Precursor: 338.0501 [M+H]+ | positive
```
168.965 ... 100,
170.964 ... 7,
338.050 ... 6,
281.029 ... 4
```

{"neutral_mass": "337.0426", "formula": "C14H16BrN3O2", "fragments": "168.965 C7H6Br+", "smiles": "Cc1noc(C)c1NC(=O)N(C)Cc1ccc(Br)cc1", "instrument": "Bruker timsTOF Pro 2", "collision_energy": "20 eV", "ccs": "168.8"}
